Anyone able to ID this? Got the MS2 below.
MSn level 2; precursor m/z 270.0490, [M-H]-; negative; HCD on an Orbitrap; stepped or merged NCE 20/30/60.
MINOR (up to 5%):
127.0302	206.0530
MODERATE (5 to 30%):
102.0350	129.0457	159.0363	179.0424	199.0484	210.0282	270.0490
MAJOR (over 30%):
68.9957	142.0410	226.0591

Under [M-H]-, neutral M equals 270.0490 + 1.0073 = 271.0563 Da.
How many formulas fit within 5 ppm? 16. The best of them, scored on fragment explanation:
C9H5N9O2 -1.3 ppm, 77%
C11H8F3N3O2 -2.2 ppm, 100%
C6H14FN5O2S2 -3.8 ppm, 74%
In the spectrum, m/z 68.9957 is attributed to CF3- from C11H8F3N3O2, which C9H5N9O2 cannot reproduce.
C11H8F3N3O2 explains the most fragment signal, so it is taken as the formula (-2.2 ppm, 8 rings plus double bonds).
Interpretation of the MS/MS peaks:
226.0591 C10H7F3N3-, loss of carbon dioxide (CO2)
210.0282 C9H3F3N3-, loss of acetic acid (C2H4O2)
206.0530 C10H6F2N3-, loss of CHFO2
199.0484 C9H6F3N2-, loss of C2HNO2
179.0424 C9H5F2N2-, loss of C2H2FNO2
159.0363 C9H4FN2-, loss of C2H3F2NO2
142.0410 C8H4N3-, loss of C3H3F3O2
129.0457 C8H5N2-, loss of C3H2F3NO2
68.9957 CF3-, loss of C10H7N3O2
For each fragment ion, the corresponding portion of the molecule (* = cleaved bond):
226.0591 *CNc1nc(C(F)(F)F)nc2ccccc12
210.0282 *Nc1nc(C(F)(F)F)nc2ccccc12
199.0484 *c1nc(C(F)(F)F)nc2ccccc12
142.0410 *Nc1nc(*)nc2ccccc12
Correct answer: O=C(O)CNc1nc(C(F)(F)F)nc2ccccc12 with formula C11H8F3N3O2
